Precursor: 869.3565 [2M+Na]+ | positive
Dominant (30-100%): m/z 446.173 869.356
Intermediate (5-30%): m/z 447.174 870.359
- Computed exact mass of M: 423.1828
- Molecular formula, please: C20H29N3O5S
- MS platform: Bruker timsTOF Pro 2
- CE: 20 eV
- Collision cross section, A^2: 284.3
